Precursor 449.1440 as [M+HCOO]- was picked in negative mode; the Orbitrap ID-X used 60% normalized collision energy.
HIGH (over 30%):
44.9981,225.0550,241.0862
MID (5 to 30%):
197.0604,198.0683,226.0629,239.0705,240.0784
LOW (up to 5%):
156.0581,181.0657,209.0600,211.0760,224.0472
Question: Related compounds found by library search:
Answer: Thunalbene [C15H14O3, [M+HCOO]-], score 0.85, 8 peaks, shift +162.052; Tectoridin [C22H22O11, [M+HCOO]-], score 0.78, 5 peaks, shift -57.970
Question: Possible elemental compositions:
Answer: C21H23F2N2O2P (-1.8 ppm), C21H24O8 (-3.3 ppm), C12H26FN4O8P (-3.5 ppm), C9H22ClF5N8O2 (-4.1 ppm), C13H24F4N6S2 (+4.4 ppm); 76 CHNOPSFCl formulas within 5 ppm
Question: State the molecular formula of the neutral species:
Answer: C21H24O8
Question: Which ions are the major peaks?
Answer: 241.0862 C15H13O3-, 240.0784 C15H12O3-, 239.0705 C15H11O3-, 226.0629 C14H10O3-, 225.0550 C14H9O3-, 198.0683 C13H10O2-, 197.0604 C13H9O2-, 44.9981 CHO2-
Question: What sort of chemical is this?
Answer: Stilbene glycosides
Question: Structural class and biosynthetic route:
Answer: Shikimates and Phenylpropanoids / Stilbenoids / Monomeric stilbenes
Question: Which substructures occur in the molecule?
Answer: phenol, alcohol, methoxy, glycoside, benzene ring
Question: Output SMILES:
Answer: COc1cc(O)cc(C=Cc2ccc(OC3OC(CO)C(O)C(O)C3O)cc2)c1
Question: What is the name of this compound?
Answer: Pinostilbenoside
